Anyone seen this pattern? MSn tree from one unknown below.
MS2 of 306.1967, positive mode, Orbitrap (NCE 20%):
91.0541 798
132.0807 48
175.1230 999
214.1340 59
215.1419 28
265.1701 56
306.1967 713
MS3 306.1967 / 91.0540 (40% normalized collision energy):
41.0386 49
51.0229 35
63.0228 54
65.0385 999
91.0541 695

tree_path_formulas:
C20H24N3+, minus C13H17N3 gives C7H7+
- Selected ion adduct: [M+H]+
- What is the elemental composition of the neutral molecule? C20H23N3
- Best-matching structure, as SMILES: N#CCC1CN(Cc2ccccc2)CCN1Cc1ccccc1
